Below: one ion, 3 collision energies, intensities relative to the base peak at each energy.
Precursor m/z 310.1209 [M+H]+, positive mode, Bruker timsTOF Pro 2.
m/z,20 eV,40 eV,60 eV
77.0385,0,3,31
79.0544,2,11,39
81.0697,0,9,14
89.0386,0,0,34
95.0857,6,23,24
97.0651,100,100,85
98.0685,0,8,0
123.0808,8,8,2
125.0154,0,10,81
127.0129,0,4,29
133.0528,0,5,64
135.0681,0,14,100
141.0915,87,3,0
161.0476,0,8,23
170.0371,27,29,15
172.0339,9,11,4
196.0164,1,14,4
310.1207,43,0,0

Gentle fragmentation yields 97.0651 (C6H9O+) as the main ion, while stronger fragmentation makes 135.0681 (C8H9NO+) the main ion.
Q: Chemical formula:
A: C16H20ClNO3
Q: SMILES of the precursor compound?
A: O=C(CCC1CCCOC1)Nc1cc(Cl)cc2c1OCC2
Q: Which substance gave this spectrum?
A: N-(5-chloro-2,3-dihydro-1-benzofuran-7-yl)-3-(oxan-3-yl)propanamide
